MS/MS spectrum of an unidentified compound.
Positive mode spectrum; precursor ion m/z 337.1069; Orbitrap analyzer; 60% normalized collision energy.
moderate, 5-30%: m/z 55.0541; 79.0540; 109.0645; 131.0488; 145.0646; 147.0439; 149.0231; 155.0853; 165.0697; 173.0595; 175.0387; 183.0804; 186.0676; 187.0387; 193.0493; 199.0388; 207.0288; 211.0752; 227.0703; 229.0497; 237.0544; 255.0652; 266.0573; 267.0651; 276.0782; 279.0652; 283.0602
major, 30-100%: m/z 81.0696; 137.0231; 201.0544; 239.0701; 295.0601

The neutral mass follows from [M+H]+ as 337.1069 - 1.0073 = 336.0996 Da.
Formula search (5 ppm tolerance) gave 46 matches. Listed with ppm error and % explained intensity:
C18H18F2O2S +0.2 ppm, 100%
C20H16O5 -0.4 ppm, 100%
C10H14F2N6O5 +0.7 ppm, 98%
C13H16N6O3S -2.5 ppm, 100%
C14H17N4O4P +2.6 ppm, 94%
Coverage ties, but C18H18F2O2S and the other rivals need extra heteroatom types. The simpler C20H16O5 is right (-0.4 ppm; RDBE 13).
Annotated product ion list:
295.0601 C17H11O5+, loss of C3H6
267.0651 C16H11O4+, loss of C4H6O
266.0573 C16H10O4+, loss of C4H7O
255.0652 C15H11O4+, loss of C5H6O
173.0595 C11H9O2+, loss of C9H8O3
147.0439 C9H7O2+, loss of C11H10O3
131.0488 C9H7O+, loss of C11H10O4
Cleaved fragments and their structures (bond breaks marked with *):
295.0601 *C=Cc1c(O*)ccc(-c2coc3cc(O)ccc3c2=O)c1O
255.0652 *c1ccc(-c2coc3cc(O)ccc3c2=O)c(O)c1*
173.0595 *c1ccc2c(c1O)C=CC(C)(C)O2
147.0439 *c1ccc2c(=O)c(*)coc2c1
Best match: Glabrone (C20H16O5), SMILES CC1(C)C=Cc2c(ccc(-c3coc4cc(O)ccc4c3=O)c2O)O1
Biosynthetic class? Shikimates and Phenylpropanoids; Isoflavonoids; Isoflavones
